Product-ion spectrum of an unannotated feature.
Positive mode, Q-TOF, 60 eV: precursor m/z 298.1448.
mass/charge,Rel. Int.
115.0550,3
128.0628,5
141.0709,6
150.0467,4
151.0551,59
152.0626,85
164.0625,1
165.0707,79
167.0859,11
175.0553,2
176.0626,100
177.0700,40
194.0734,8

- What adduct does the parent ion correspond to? [M+H]+
- Precursor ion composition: C18H20NO3+
- Determine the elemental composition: C18H19NO3
- Unsaturation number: 10
- Putative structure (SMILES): COC(=O)C(C)NC(=O)C1CC1c1cccc2ccccc12
